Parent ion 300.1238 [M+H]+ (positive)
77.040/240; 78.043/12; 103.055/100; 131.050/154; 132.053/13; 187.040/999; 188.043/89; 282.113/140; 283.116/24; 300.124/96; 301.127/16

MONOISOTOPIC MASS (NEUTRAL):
299.1158
Which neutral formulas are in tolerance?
C17H17NO4 (+2.6 ppm), C15H22FNS2 (-4.2 ppm), C11H18N5O3P (+6.0 ppm), C11H26NO2PS2 (+7.6 ppm); 33 CHNOPSFCl formulas within 10 ppm
From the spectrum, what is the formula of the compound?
C17H17NO4
Neutral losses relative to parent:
H2O (water) to 282.113
Which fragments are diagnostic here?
77.040 = phenyl
Assigned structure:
O=C(c1ccc(Oc2ccccc2)o1)N1CC(O)C2(CC2)C1
Instrument:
Bruker timsTOF Pro 2
Which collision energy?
stepped 20/40/60 eV
CCS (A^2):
173.3
